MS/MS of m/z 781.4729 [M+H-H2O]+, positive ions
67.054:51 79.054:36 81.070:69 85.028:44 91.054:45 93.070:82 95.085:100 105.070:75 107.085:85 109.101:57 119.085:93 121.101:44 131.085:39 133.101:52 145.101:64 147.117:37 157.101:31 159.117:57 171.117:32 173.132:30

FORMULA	C42H70O14
FRAGMENTS	119.085 C9H11+; 107.085 C8H11+; 95.085 C7H11+
CLASS	Lipids and lipid-like molecules > Steroids and steroid derivatives > Steroidal glycosides
GROUPS	alcohol, glycoside, steroid-type tetracycle
SMILES	O1C(CO)C(O)C(O)C(O)C1OCC(C)=CCCC(CO)C1CCC2(C)C3CCC4C(C)(C)C(OC5OC(CO)C(O)C(O)C5O)CC(O)C45CC35CCC12C
NAME	(24Z)-26-(Hexopyranosyloxy)-1,21-dihydroxy-9,19-cyclolanost-24-en-3-yl hexopyranoside
INSTRUMENT	Orbitrap ID-X
COLLISION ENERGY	NCE 60
